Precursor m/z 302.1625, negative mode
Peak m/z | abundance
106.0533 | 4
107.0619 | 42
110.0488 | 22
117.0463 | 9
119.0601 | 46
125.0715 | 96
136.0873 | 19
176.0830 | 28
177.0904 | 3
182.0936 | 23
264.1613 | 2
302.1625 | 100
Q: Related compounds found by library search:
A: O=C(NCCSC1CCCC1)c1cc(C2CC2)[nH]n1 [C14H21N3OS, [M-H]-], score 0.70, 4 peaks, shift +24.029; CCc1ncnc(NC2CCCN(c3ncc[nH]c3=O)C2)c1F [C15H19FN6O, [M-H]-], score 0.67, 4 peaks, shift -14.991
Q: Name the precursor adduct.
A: [M-H]-
Q: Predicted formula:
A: C15H21N5O2
Q: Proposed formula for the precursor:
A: C15H20N5O2-
Q: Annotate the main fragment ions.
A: 125.0715 C6H9N2O-; 119.0601 C7H7N2-; 107.0619 C6H7N2-
Q: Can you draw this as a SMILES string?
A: Cc1nn(C)c(C)c1OCC(=O)N1CCCC1c1ncc[nH]1
Q: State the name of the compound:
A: 1-[2-(1H-imidazol-2-yl)pyrrolidin-1-yl]-2-[(1,3,5-trimethyl-1H-pyrazol-4-yl)oxy]ethan-1-one
Q: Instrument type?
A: Bruker timsTOF Pro 2
Q: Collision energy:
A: 20/40/60 eV combined
Q: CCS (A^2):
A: 172.5
